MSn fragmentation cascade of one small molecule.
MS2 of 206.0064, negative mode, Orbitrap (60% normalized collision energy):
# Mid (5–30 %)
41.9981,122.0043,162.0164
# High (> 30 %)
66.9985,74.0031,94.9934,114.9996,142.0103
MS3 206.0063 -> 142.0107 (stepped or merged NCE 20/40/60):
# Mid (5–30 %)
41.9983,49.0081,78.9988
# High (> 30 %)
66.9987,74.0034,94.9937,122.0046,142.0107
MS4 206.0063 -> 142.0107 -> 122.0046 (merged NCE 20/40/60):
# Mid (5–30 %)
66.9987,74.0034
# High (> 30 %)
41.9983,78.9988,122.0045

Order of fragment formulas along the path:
C7H3F3NO3- -(CHFO2)-> C6H2F2NO- -(FH)-> C6HFNO-
- By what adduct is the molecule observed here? [M-H]-
- What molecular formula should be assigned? C7H4F3NO3
- Tentative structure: O=C(O)c1cc(C(F)(F)F)c[nH]c1=O
